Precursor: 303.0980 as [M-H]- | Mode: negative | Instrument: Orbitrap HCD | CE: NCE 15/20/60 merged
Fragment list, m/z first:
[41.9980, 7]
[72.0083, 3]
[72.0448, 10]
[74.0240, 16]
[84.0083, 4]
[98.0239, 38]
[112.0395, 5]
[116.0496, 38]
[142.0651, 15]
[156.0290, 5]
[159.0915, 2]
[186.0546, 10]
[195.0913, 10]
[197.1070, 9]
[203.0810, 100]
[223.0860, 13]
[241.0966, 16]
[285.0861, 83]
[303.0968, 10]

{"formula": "C15H16N2O5", "smiles": "O=C(O)CCC(=O)NC(Cc1c[nH]c2ccccc12)C(=O)O", "name": "N-(3-carboxypropanoyl)tryptophan", "reported_from": "Glycine max"}
